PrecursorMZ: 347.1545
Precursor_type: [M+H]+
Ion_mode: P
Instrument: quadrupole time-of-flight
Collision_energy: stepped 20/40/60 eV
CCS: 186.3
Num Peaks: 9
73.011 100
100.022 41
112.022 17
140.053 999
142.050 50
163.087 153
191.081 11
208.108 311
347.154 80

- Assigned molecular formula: C17H22N4O2S
- Propose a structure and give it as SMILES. n1cc(C)sc1C(C)(C)NC(=O)c1cc(N2CCOCC2)ccn1
